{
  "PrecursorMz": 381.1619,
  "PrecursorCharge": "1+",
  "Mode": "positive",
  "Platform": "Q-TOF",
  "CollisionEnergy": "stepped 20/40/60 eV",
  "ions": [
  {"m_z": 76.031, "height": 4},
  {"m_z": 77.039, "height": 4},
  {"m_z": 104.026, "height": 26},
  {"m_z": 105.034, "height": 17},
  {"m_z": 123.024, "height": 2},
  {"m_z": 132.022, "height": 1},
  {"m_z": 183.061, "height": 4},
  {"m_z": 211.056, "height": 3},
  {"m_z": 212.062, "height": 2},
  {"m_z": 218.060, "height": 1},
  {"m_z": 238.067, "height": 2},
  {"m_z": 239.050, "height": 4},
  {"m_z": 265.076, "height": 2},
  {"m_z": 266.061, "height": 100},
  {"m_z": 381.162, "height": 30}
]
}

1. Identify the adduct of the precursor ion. [M+H]+
2. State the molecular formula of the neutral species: C22H21FN2O3
3. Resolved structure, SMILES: O=C(NCC1CCCOC1)c1ccccc1-c1ncc(-c2ccc(F)cc2)o1
